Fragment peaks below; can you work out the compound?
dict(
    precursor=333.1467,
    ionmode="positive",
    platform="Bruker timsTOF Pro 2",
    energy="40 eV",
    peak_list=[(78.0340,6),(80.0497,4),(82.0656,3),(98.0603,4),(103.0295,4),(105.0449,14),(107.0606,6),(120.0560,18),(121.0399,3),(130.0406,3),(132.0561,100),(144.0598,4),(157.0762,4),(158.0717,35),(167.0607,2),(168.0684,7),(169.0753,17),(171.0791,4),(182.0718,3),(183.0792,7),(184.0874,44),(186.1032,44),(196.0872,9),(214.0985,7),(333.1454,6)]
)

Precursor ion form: [M+H]+
Q: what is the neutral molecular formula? C18H16N6O
Give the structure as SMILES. N#Cc1cccnc1N1CCC(c2nc(-c3ccccn3)no2)CC1
Substance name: 2-{4-[3-(pyridin-2-yl)-1,2,4-oxadiazol-5-yl]piperidin-1-yl}pyridine-3-carbonitrile
